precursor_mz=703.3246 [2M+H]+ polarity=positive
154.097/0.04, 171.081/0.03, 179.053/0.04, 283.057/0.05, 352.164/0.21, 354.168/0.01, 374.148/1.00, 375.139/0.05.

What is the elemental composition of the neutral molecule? C20H21N3O3. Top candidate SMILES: COc1ccc2cccc(CC(=O)N3CCCCC3c3ncon3)c2c1. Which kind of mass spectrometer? Bruker timsTOF Pro 2. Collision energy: stepped 20/40/60 eV. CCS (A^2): 241.5.
